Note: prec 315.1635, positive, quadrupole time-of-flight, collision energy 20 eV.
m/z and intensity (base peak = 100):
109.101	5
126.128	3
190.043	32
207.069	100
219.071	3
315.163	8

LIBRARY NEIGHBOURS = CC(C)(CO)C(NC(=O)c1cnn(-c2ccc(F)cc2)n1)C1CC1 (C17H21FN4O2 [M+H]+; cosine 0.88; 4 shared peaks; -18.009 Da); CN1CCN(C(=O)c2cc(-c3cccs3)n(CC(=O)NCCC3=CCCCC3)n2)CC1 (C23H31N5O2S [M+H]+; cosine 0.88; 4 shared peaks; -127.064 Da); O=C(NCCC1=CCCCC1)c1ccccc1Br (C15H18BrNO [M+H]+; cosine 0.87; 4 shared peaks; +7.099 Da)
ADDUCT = [M+H-H2O]+
CANDIDATE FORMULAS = C11H23F3N4O4 (-1.1 ppm), C14H22F2N4O3 (+2.4 ppm), C13H24N4O6 (-8.4 ppm), C20H20N4O (+9.3 ppm); 37 CHNOPSFCl formulas within 10 ppm
FORMULA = C14H22F2N4O3
FRAGMENTS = 219.071 C7H9F2N4O2+; 207.069 C6H9F2N4O2+; 190.043 C6H6F2N3O2+; 126.128 C8H16N+; 109.101 C8H13+
SMILES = Cn1nc(NC(=O)NCC2(O)CCCCCC2)cc1OC(F)F
